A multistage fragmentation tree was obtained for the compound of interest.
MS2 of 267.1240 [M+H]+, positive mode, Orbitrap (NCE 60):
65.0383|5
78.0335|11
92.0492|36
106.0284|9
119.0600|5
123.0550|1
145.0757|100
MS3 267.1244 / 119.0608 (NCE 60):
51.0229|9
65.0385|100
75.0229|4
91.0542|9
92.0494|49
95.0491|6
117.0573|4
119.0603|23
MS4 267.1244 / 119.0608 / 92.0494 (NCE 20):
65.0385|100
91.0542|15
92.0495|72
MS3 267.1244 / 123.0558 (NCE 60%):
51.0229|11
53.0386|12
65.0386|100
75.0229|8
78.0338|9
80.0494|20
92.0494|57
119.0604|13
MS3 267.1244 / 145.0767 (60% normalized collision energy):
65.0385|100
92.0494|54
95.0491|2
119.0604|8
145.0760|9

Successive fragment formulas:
C15H15N4O+, minus C8H8N2O gives C7H7N2+, minus CHN gives C6H6N+
C15H15N4O+, minus C9H8N2 gives C6H7N2O+
C15H15N4O+, minus C6H6N2O gives C9H9N2+
Q: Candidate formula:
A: C15H14N4O
Q: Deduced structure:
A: CC(NC(=O)c1cccnc1)c1nc2ccccc2[nH]1
Q: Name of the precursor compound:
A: N-[1-(1H-benzimidazol-2-yl)ethyl]pyridine-3-carboxamide
